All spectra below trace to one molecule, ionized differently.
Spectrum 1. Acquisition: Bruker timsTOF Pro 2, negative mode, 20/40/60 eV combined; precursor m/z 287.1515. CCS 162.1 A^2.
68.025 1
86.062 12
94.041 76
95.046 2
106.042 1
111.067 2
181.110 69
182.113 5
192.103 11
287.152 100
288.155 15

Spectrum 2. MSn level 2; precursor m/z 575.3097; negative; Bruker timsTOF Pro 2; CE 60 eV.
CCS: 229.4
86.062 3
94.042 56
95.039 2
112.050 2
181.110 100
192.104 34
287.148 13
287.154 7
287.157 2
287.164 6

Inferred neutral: 288.1588 from 287.1515 as [M-H]-; 288.1585 from 575.3097 as [2M-H]-
- Proposed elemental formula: C15H20N4O2
- Can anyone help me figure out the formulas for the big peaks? from the [2M-H]- precursor, 192.104 C11H14NO2-, 181.110 C8H13N4O-, 94.042 C4H4N3-, 86.062 C4H8NO-
- Putative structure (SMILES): CC(NC(=O)C(C)(C)Cc1ccc(O)cc1)c1nc[nH]n1
